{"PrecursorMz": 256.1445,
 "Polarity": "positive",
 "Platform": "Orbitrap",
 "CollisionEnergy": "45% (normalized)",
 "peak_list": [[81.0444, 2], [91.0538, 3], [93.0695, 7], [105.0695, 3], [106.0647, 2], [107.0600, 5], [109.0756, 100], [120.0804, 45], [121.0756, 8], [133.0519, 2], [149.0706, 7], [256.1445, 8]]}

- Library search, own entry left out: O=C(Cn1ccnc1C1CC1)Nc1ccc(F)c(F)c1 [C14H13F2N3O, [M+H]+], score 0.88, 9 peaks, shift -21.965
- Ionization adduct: [M+H]+
- What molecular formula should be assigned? C15H17N3O
- Which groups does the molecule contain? amide, benzene ring, imidazole
- What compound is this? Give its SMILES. Cc1ccccc1NC(=O)Cn1ccnc1C1CC1
